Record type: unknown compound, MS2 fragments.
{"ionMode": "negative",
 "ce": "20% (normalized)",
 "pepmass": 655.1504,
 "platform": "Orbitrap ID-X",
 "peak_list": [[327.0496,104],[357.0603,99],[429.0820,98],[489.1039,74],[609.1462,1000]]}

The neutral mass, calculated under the [M+HCOO]- assumption, is 655.1504 - 44.9982 = 610.1522 Da.
Within 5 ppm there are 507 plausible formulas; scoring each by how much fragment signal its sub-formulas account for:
C32H26N4O7S 0.0 ppm, 100%
C32H32ClO8P -0.2 ppm, 100%
C24H22N10O10 +0.3 ppm, 100%
C27H30O16 -1.9 ppm, 100%
Equal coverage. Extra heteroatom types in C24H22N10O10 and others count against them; C27H30O16 stands (-1.9 ppm, RDBE 13).
With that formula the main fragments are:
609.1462 C27H29O16-, loss of formic acid from the adduct (CH2O2)
489.1039 C23H21O12-, loss of C5H10O6
429.0820 C21H17O10-, loss of C7H14O8
357.0603 C18H13O8-, loss of C10H18O10
327.0496 C17H11O7-, loss of C11H20O11
Substructure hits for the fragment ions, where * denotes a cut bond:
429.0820 *C1C(c2c(O)cc(O)c3c(=O)cc(-c4ccc(O)c(O)c4)oc23)OC(CO)C(O)C1O
357.0603 *C(CO)OC(*)c1c(O)cc(O)c2c(=O)cc(-c3ccc(O)c(O)c3)oc12
Spectrum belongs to 2''-O-beta-L-galactopyranosylorientin (C27H30O16); structure given as O=c1cc(-c2ccc(O)c(O)c2)oc2c(C3OC(CO)C(O)C(O)C3OC3OC(CO)C(O)C(O)C3O)c(O)cc(O)c12.
Natural-product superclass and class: Shikimates and Phenylpropanoids; Flavonoids
Which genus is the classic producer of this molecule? Trollius
